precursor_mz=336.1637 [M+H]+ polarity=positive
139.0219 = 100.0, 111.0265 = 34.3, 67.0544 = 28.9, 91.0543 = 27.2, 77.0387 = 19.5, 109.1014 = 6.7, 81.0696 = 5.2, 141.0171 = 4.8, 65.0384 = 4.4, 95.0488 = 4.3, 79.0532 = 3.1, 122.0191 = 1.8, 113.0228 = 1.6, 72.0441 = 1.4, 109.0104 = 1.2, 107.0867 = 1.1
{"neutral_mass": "335.1555", "formula": "C18H25NO3S", "precursor_ion": "C18H26NO3S+", "diagnostic_ions": "77.0387 = phenyl", "smiles": "Cc1ccc(S(=O)(=O)CCC(=O)NCCC2=CCCCC2)cc1", "instrument": "Bruker timsTOF Pro 2", "collision_energy": "60 eV", "ccs": "180.8"}
